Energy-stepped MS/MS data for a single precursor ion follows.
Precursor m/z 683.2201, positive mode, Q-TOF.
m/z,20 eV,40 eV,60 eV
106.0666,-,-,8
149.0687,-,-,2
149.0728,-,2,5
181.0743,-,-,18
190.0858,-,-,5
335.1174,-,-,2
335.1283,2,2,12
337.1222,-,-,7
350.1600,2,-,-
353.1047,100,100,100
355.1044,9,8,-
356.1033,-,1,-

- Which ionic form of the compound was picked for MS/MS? [2M+Na]+
- What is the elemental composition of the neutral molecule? C16H18N4O2S
- Translate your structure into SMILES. Cc1cccc(-n2ccnc2S(=O)(=O)CCCc2cn[nH]c2)c1
